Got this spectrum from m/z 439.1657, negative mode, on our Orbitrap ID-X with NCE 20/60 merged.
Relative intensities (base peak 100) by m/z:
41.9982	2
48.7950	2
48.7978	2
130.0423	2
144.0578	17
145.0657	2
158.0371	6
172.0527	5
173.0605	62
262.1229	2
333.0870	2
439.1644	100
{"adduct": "[M-H]-", "neutral_mass": "440.1736", "fragments": "173.0605 C11H9O2-, 172.0527 C11H8O2-, 158.0371 C10H6O2-, 144.0578 C10H8O-", "formula": "C27H24N2O4", "groups": "imide; phenol; urea; benzene ring", "smiles": "Cc1cc(O)cc(C)c1C=C1C(=O)N(Cc2ccccc2)C(=O)N(Cc2ccccc2)C1=O"}
